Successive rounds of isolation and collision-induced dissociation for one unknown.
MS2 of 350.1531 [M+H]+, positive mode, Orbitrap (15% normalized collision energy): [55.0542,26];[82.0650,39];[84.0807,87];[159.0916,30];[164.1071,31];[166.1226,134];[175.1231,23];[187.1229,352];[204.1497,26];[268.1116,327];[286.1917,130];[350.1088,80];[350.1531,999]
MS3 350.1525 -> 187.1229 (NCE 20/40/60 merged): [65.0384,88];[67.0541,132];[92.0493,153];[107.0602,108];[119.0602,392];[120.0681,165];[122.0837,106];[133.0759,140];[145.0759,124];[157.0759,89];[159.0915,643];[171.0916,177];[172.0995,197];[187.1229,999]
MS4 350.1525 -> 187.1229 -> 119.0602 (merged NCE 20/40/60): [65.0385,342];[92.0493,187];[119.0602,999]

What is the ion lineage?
C17H24N3O3S+ -(C5H9NO3S)-> C12H15N2+ -(C5H8)-> C7H7N2+
State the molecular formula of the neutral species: C17H23N3O3S
What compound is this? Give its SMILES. c1ccc2c(c1)N(C)S(=O)(=O)N2C1CCN(C(=O)C2CCC2)CC1
